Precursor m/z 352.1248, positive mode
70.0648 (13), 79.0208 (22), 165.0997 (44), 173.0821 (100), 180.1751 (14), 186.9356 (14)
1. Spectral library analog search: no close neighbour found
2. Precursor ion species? [M+Na]+
3. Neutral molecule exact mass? 329.1351
4. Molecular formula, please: C15H18F3N3O2
5. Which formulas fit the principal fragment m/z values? 165.0997 C7H14N2NaO+; 70.0648 C4H8N+
6. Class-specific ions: 70.0648 = pyrrolinium (proline/pyrrolidine immonium)
7. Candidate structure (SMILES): CN(C)C(=O)C1CCCN1C(=O)Cc1cccc(C(F)(F)F)n1
8. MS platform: Orbitrap ID-X
9. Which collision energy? 45% (normalized)
